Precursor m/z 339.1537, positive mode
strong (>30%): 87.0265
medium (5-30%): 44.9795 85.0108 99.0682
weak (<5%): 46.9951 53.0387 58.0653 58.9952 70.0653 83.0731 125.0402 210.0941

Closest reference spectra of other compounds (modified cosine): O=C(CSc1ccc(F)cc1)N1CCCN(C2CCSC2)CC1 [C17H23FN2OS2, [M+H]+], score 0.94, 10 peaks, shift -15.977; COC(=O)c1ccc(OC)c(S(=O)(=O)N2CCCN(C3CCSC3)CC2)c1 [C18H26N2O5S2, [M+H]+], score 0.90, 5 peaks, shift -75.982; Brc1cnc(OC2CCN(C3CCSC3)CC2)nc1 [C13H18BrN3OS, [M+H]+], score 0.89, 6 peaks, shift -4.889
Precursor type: [M+H]+
Exact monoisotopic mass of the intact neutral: 338.1464
Formula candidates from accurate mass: C17H23FN2O2S (0.0 ppm), C10H23FN8S2 (-2.0 ppm), C10H20F2N8OS (+4.6 ppm), C15H28FO3PS (-4.9 ppm); 23 CHNOPSFCl formulas within 5 ppm
Best-fit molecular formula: C17H23FN2O2S
Key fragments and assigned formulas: 99.0682 C5H9NO+; 87.0265 C4H7S+; 85.0108 C4H5S+; 58.9952 C2H3S+; 53.0387 C4H5+; 44.9795 CHS+
Assigned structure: O=C(COc1ccccc1F)N1CCCN(C2CCSC2)CC1
Which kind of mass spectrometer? Orbitrap ID-X
Collision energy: 60% (normalized)
